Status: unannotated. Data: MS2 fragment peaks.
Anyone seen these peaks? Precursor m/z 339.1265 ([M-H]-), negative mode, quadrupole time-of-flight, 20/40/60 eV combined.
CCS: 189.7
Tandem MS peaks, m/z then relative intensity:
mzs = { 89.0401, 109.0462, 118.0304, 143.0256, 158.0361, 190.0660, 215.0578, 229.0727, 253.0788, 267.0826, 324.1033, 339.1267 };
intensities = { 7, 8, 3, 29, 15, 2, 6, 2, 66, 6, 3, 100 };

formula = C18H17FN4O2
smiles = n1nc(N(C)C)oc1-c1ccc(NC(=O)c2ccc(C)c(F)c2)cc1
name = N-{4-[5-(dimethylamino)-1,3,4-oxadiazol-2-yl]phenyl}-3-fluoro-4-methylbenzamide
